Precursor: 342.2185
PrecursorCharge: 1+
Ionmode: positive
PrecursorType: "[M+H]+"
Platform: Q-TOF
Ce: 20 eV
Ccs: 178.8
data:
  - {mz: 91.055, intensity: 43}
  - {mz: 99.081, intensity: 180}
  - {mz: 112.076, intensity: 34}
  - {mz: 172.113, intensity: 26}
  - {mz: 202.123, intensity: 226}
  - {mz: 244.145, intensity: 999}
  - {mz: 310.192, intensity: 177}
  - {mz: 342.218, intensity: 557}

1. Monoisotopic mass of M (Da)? 341.2103
2. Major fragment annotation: 310.192 C19H24N3O+, 244.145 C14H18N3O+, 99.081 C6H11O+, 91.055 C7H7+
3. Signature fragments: 91.055 = benzyl/tropylium
4. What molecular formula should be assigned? C20H27N3O2
5. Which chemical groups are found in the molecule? methoxy; tertiary amine; benzene ring; piperidine
6. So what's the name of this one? 1-benzyl-4-[3-(1-methoxycyclopentyl)-1,2,4-oxadiazol-5-yl]piperidine
7. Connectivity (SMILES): COC1(c2noc(C3CCN(Cc4ccccc4)CC3)n2)CCCC1
